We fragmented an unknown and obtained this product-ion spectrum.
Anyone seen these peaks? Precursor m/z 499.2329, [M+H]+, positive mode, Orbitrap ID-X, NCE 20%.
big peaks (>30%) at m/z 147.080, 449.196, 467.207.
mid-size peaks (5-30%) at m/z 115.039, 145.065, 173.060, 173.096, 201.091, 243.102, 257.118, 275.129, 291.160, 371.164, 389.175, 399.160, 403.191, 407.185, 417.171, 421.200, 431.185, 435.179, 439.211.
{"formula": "C28H34O8", "smiles": "COC(=O)CC1C2(C)C3=C(C)C(c4ccoc4)CC3OC2C(O)C2C(C)(C(=O)OC)C=CC(=O)C21C", "name": "Deacetylnimbin"}
